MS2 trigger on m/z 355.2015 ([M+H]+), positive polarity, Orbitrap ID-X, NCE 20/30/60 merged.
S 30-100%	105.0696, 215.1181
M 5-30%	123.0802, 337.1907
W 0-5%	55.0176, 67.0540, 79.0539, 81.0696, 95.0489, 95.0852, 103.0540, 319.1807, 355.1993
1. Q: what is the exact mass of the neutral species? 354.1943
2. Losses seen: H2O (water) to 337.1907
3. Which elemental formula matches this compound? C21H26N2O3
4. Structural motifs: amide; alcohol; benzene ring; pyridine
5. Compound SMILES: Cc1ccc(Cn2cccc(NC(=O)CC3(O)CCCCC3)c2=O)cc1
